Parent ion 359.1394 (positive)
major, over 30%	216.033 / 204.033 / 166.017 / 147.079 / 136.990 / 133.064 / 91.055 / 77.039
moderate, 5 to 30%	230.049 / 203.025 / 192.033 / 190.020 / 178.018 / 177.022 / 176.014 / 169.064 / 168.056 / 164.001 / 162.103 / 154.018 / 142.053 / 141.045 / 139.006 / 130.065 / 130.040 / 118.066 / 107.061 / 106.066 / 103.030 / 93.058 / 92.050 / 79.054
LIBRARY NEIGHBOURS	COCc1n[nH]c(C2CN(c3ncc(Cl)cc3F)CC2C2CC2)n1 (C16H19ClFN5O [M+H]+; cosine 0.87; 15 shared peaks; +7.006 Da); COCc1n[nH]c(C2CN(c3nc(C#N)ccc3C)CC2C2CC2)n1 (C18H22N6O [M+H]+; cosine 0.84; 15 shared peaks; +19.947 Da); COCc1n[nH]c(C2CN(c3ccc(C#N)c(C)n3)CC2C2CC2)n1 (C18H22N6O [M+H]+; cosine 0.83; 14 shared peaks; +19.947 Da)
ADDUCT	[M+H]+
CANDIDATE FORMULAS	C17H19ClN6O (+3.5 ppm), C14H23ClN6OS (-6.0 ppm), C16H23ClN2O5 (+7.2 ppm); 92 CHNOPSFCl formulas within 10 ppm
FORMULA	C17H19ClN6O
SMILES	COCc1n[nH]c(C2CN(c3ncc(C#N)cc3Cl)CC2C2CC2)n1
INSTRUMENT	Bruker timsTOF Pro 2
COLLISION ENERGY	60 eV
CCS	185.4
